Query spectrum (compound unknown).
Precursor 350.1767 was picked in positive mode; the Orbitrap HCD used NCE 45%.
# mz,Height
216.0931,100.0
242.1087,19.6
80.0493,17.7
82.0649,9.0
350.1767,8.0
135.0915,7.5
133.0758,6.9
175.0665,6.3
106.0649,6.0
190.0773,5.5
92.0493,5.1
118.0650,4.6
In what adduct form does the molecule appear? [M+H]+
Elemental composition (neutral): C20H20FN5
What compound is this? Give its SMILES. c1ccccc1-c1ncnc(N2CCN(Cc3ccncc3)CC2)c1F
